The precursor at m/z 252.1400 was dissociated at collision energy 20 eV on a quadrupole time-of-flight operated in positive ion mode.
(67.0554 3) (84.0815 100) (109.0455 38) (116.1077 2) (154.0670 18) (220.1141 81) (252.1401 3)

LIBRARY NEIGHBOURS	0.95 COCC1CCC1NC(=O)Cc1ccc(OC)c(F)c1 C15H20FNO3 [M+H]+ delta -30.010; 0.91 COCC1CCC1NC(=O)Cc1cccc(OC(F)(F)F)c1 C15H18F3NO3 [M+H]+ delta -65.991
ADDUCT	[M+H]+
NEUTRAL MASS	251.1322
CANDIDATE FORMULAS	C7H18FN7S (-0.5 ppm), C14H18FNO2 (+2.3 ppm), C14H21NOS (-6.6 ppm); 8 CHNOPSFCl formulas within 10 ppm
FORMULA	C14H18FNO2
FRAGMENTS	220.1141 C13H15FNO+, 109.0455 C7H6F+, 84.0815 C5H10N+
DIAGNOSTIC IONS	109.0455 = fluorobenzyl
GROUPS	amide, methoxy, benzene ring, aryl fluoride
SMILES	O=C(Cc1cccc(F)c1)NC1CCC1COC
NAME	2-(3-fluorophenyl)-N-[(1R,2S)-2-(methoxymethyl)cyclobutyl]acetamide
